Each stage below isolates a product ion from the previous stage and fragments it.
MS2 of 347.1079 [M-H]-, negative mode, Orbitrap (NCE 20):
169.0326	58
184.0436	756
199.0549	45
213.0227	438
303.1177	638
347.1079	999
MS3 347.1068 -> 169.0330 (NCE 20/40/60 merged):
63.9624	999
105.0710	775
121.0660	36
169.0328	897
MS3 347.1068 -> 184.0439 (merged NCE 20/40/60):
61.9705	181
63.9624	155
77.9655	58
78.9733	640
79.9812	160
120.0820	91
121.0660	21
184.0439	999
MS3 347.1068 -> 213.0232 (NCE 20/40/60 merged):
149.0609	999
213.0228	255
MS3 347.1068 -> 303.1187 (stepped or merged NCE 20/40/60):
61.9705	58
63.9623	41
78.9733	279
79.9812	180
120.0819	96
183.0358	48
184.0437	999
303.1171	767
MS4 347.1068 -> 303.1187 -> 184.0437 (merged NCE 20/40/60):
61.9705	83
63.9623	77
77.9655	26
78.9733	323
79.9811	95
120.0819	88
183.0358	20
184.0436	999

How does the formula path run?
C17H19N2O4S- -(C9H10N2O2)-> C8H9O2S-
C17H19N2O4S- -(C9H9NO2)-> C8H10NO2S-
C17H19N2O4S- -(C8H10N2)-> C9H9O4S-
C17H19N2O4S- -(CO2)-> C16H19N2O2S- -(C8H9N)-> C8H10NO2S-
Proposed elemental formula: C17H20N2O4S. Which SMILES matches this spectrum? CCc1cccnc1CNS(=O)(=O)c1cc(C(=O)O)cc(C)c1C.
